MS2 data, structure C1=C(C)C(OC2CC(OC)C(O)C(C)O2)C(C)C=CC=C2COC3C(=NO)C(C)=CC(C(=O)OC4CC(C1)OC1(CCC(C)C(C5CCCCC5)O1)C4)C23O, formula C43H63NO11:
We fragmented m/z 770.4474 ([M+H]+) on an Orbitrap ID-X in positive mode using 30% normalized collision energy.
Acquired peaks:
(113.0593 100)
(203.1791 91)
(151.0749 84)
(145.0854 66)
(95.0488 60)
(276.1232 57)
(69.0331 56)
(81.0695 49)
(161.1323 44)
(109.1008 34)
(95.0852 32)
(67.0538 30)
(147.1167 29)
(93.0695 28)
(99.0799 27)
(199.1476 26)
